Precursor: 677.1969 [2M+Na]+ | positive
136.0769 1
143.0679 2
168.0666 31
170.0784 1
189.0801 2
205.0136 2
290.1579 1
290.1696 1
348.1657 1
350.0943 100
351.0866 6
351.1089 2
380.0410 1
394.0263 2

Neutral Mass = 327.1041
Formula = C17H17N3O2S
Smiles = CC(=O)Nc1ccc(S(=O)Cc2cn3cccc(C)c3n2)cc1
Instrument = Bruker timsTOF Pro 2
Collision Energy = 20/40/60 eV combined
Ccs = 252.4
